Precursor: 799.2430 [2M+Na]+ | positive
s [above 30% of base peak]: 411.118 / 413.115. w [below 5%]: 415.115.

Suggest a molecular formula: C17H20ClF3N4O
Can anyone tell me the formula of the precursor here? C34H40Cl2F6N8NaO2+
Instrument: Bruker timsTOF Pro 2
Which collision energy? 40 eV
CCS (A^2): 265.6
